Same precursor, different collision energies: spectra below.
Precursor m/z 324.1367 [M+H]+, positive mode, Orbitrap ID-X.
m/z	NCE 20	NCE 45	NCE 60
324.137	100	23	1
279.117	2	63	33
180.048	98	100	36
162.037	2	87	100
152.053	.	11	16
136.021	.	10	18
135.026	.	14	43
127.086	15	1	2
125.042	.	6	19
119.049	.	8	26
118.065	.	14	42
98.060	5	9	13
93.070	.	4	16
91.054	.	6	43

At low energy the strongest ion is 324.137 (C15H22N3O3S+), but at high energy 162.037 (C9H8NS+) outgrows it.
1. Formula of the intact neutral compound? C15H21N3O3S
2. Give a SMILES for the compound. NC(=O)C1(O)CCN(C(=O)c2scnc2C2CCCC2)CC1
3. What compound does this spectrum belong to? 1-(4-cyclopentyl-1,3-thiazole-5-carbonyl)-4-hydroxypiperidine-4-carboxamide
